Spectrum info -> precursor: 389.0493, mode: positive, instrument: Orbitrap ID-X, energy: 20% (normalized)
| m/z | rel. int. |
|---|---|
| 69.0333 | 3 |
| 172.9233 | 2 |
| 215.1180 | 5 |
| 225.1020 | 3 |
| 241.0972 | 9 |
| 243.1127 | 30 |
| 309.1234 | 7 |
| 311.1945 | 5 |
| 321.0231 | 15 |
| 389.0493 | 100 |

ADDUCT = [M+H]+
NEUTRAL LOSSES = BrH (hydrogen bromide) to 309.1234
FORMULA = C18H17BrN2O3
SMILES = O=C(Nc1ccc2c(c1)N(C(=O)C1CC1)CCC2)c1ccc(Br)o1
